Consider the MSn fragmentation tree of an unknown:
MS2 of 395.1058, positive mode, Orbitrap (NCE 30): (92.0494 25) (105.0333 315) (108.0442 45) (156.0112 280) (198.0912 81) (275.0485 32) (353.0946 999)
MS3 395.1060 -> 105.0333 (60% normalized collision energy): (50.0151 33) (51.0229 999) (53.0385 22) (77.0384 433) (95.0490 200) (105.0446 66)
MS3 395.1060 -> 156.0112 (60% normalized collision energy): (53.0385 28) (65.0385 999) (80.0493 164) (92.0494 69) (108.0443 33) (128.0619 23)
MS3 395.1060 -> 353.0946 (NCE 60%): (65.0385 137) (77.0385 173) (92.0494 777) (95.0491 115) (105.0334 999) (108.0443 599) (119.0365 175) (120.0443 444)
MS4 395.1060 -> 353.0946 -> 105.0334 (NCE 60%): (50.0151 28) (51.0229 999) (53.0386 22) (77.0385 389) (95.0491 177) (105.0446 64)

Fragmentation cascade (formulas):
C21H19N2O4S+ -(C14H14N2O3S)-> C7H5O+
C21H19N2O4S+ -(C15H13NO2)-> C6H6NO2S+
C21H19N2O4S+ -(C2H2O)-> C19H17N2O3S+ -(C12H12N2O2S)-> C7H5O+
Question: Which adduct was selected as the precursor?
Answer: [M+H]+
Question: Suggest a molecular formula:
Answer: C21H18N2O4S
Question: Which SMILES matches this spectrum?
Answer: CC(=O)Nc1ccc(S(=O)(=O)Nc2ccc(C(=O)c3ccccc3)cc2)cc1
Question: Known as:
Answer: N-[4-[(4-benzoylphenyl)sulfamoyl]phenyl]acetamide
